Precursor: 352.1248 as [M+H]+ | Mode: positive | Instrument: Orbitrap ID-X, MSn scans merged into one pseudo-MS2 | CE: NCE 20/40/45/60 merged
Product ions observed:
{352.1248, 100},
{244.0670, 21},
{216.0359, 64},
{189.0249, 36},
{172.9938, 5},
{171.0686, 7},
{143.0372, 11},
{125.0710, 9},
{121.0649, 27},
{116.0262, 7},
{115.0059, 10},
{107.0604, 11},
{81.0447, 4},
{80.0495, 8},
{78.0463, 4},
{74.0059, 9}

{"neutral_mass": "351.1172", "precursor_ion": "C17H23ClN3OS+", "diagnostic_ions": "121.0649 = methoxybenzyl", "formula": "C17H22ClN3OS", "rdbe": "8", "smiles": "CCN(CC)c1nc(SC)nc(Cl)c1Cc1ccc(OC)cc1"}
